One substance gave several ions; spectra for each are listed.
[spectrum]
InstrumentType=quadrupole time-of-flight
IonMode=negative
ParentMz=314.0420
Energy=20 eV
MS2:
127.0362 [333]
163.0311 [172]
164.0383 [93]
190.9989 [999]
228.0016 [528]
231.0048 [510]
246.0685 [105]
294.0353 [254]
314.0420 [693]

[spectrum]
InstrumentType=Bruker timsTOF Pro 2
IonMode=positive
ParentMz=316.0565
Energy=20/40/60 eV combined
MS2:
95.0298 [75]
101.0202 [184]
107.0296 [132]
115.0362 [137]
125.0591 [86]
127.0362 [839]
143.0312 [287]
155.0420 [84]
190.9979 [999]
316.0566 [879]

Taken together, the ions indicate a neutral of 315.0493 from 314.0420 as [M-H]-, 315.0492 from 316.0565 as [M+H]+.
FORMULA	C12H11F2N3O3S
FRAGMENTS	from the [M+H]+ precursor, 190.9979 C7H5F2O2S+, 127.0362 C7H5F2+, 115.0362 C6H5F2+, 107.0296 C7H4F+
SMILES	Cc1cc(F)c(S(=O)(=O)Nc2nnc(C3CC3)o2)cc1F
